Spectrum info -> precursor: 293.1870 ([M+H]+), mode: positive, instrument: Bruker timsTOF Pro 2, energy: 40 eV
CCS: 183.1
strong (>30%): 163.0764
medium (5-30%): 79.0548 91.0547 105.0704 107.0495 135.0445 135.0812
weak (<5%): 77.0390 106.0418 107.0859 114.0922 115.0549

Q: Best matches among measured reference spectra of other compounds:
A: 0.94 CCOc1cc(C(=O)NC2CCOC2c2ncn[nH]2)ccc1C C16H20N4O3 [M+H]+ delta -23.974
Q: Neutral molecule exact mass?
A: 292.1787
Q: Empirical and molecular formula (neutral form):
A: C16H24N2O3
Q: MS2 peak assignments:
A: 163.0764 C10H11O2+; 135.0812 C9H11O+; 135.0445 C8H7O2+; 107.0495 C7H7O+; 91.0547 C7H7+
Q: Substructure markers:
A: 77.0390 = phenyl
Q: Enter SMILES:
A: CCOc1cc(C(=O)NCC2CN(C)CCO2)ccc1C
Q: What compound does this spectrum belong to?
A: 3-ethoxy-4-methyl-N-[(4-methylmorpholin-2-yl)methyl]benzamide
